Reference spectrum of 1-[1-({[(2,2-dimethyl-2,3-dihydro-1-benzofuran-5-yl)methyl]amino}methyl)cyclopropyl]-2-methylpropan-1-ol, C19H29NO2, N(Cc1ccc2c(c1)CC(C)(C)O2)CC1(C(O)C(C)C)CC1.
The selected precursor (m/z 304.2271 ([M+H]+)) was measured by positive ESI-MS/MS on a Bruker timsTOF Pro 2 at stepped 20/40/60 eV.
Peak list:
91.055		17 C7H7+
105.070		3 C8H9+
119.050		15 C8H7O+
133.065		3 C9H9O+
143.086		3 C11H11+
161.097		100 C11H13O+
